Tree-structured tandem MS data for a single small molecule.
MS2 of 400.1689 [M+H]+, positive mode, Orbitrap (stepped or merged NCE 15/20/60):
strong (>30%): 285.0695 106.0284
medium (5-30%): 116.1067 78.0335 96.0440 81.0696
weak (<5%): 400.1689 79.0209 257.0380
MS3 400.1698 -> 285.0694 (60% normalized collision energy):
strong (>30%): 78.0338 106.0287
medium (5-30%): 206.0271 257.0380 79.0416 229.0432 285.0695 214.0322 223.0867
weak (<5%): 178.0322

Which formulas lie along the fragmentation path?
C21H26N3O3S+ -(C6H13NO)-> C15H13N2O2S+
1. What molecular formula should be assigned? C21H25N3O3S
2. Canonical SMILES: O=C(Nc1sc2c(c1C(=O)NC1CCC(O)CC1)CCCC2)c1cccnc1
